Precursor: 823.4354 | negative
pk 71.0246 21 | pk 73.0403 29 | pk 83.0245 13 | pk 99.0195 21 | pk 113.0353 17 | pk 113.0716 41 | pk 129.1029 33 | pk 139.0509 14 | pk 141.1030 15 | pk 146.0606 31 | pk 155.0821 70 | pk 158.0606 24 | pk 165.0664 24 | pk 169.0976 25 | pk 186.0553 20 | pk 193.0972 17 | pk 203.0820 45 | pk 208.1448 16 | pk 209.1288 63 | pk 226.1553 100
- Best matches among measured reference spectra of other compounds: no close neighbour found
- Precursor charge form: [M+HCOO]-
- Proposed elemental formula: C40H58N8O8
- npclassifier: Amino acids and Peptides / Oligopeptides
- Identify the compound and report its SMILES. C1(=O)NCC(=O)NCC(=O)NC(CC(C)C)C(=O)N2CCCC2C(=O)N2CCCC2C(=O)N2CCCC2C(=O)NC(C(C)CC)C(=O)NC1Cc1ccccc1
- Proposed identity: Heterophyllin B
- Which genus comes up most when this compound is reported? Pseudostellaria
- Which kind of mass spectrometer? Orbitrap ID-X
- Energy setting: 60% (normalized)
